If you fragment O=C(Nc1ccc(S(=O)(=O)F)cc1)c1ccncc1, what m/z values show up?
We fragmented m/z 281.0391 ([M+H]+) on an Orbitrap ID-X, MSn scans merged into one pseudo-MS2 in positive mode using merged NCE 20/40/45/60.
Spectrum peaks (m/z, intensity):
- high: 79.0413, 281.0394
- mid: 80.0491, 96.0441
- low: 78.0336, 106.0285, 111.0312
